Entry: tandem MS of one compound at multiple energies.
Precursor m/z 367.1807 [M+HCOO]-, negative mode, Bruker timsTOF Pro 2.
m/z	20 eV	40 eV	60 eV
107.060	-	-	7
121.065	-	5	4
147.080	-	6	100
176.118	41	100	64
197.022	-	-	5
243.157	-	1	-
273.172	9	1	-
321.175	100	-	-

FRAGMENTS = 321.175 C16H25N4OS-; 176.118 C10H14N3-
FORMULA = C16H26N4OS
SMILES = CCC(CSC)NC(=O)Nc1ccc(N2CCCC2)nc1C
